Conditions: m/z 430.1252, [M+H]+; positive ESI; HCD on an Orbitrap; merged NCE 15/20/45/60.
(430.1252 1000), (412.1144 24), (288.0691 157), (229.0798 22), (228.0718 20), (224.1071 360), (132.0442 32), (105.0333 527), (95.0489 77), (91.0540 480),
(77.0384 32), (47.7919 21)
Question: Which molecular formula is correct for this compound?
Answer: C21H23N3O3S2
Question: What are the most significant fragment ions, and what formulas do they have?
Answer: 288.0691 C15H14NO3S+; 105.0333 C7H5O+; 91.0540 C7H7+
Question: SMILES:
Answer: CC(C)c1csc(NC(=O)c2ccc(S(=O)(=O)N(C)Cc3ccccc3)cc2)n1
